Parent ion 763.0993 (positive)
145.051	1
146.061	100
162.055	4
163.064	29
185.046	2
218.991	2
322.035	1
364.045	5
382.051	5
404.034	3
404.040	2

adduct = [2M+H]+
formula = C15H15N3O5S2
rdbe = 10
smiles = c1(NC(C)=O)nc(C)c(S(=O)(=O)N2CCc3cccc(C(=O)O)c32)s1
instrument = Bruker timsTOF Pro 2
collision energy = 40 eV
ccs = 257.9
